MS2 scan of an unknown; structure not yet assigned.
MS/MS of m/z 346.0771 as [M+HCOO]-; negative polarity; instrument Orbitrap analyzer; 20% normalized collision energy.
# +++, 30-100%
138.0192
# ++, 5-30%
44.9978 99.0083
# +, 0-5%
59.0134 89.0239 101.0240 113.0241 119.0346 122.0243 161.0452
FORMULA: C12H15NO8
GROUPS: alcohol; nitro; glycoside; benzene ring
SMILES: O=[N+]([O-])c1ccccc1OC1OC(CO)C(O)C(O)C1O
